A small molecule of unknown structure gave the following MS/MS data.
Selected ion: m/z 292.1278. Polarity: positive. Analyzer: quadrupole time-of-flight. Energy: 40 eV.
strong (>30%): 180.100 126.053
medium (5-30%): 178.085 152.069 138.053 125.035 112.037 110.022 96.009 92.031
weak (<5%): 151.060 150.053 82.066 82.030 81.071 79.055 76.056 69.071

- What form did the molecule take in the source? [M+H]+
- What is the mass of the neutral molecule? 291.1195
- Best-matching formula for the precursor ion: C12H17F3N3O2+
- Fragment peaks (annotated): 180.100 C8H13F3N+; 138.053 C5H7F3N+; 126.053 C4H7F3N+; 112.037 C3H5F3N+; 96.009 C4H2NO2+
- Any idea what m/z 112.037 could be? C3H5F3N+
- Precursor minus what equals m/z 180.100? C4H4N2O2
- Give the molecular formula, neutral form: C12H16F3N3O2
- Rings/DBs: 5
- Functional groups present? amide, tertiary amine, piperidine, trifluoromethyl
- What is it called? N-{[1-(2,2,2-trifluoroethyl)piperidin-4-yl]methyl}-1,2-oxazole-3-carboxamide
- Give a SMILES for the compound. O=C(NCC1CCN(CC(F)(F)F)CC1)c1ccon1
